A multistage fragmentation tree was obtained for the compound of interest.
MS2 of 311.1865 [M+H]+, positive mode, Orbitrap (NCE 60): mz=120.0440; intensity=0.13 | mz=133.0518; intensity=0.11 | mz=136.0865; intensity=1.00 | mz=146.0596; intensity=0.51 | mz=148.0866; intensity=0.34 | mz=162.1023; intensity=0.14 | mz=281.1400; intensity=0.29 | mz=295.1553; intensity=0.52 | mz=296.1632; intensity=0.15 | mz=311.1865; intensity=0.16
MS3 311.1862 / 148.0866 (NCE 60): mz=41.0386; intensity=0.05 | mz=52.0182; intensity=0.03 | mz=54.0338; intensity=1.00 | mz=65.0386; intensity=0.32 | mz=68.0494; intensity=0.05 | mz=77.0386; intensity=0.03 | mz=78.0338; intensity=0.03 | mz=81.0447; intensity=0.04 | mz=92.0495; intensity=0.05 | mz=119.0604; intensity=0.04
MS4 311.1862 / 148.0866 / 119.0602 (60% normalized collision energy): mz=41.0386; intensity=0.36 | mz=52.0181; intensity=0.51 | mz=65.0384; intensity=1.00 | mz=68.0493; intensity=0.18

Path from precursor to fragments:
C18H23N4O+, minus C10H13NO gives C8H10N3+, minus CH3N gives C7H7N2+
State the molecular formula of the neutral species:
C18H22N4O
Best-matching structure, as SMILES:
COc1ccccc1N1CCN(c2ccnc(C3CC3)n2)CC1
Assigned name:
2-cyclopropyl-4-[4-(2-methoxyphenyl)piperazin-1-yl]pyrimidine
